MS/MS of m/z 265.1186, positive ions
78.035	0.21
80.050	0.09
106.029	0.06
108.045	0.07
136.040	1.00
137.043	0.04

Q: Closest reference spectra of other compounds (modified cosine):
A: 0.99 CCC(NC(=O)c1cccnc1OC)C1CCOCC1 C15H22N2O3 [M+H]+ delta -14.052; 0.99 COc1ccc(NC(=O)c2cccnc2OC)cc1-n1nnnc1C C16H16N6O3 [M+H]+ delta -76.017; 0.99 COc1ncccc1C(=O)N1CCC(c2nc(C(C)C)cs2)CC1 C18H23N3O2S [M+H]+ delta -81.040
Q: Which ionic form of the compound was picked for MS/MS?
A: [M+H]+
Q: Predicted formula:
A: C13H16N2O4
Q: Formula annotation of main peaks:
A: 136.040 C7H6NO2+; 108.045 C6H6NO+; 106.029 C6H4NO+; 80.050 C5H6N+; 78.035 C5H4N+
Q: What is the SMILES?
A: COc1ncccc1C(=O)NC1(C(=O)O)CCCC1
Q: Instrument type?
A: Bruker timsTOF Pro 2
Q: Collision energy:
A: 40 eV
Q: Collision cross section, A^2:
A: 154.8
